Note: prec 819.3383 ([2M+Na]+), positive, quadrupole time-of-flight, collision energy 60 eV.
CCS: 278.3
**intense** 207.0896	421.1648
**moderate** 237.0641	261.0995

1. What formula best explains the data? C24H22N4O2
2. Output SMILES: Cc1cccc2c(=O)n(CCC(=O)N(Cc3ccccc3)c3ccccn3)cnc12
